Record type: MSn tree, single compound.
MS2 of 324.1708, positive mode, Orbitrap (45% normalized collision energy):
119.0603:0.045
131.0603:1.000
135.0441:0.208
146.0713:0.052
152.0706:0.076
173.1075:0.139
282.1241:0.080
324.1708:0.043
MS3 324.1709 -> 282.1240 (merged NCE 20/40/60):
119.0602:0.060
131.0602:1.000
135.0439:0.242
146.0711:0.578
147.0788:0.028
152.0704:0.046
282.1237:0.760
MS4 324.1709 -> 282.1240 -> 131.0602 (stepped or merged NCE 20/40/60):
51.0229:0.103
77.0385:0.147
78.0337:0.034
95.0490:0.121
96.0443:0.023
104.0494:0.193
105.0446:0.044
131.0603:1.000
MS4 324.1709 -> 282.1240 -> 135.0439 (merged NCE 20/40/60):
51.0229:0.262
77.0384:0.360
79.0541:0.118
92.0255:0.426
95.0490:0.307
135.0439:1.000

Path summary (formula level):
C19H22N3O2+ -(C3H6)-> C16H16N3O2+ -(C8H9NO2)-> C8H7N2+
C19H22N3O2+ -(C3H6)-> C16H16N3O2+ -(C8H9N3)-> C8H7O2+
- Give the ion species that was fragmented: [M+H]+
- Determine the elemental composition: C19H21N3O2
- Inferred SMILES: COc1ccccc1C(=O)NCc1ccc2c(c1)ncn2C(C)C
- What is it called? 2-METHOXY-N-{[1-(PROPAN-2-YL)-1H-1,3-BENZODIAZOL-5-YL]METHYL}BENZAMIDE
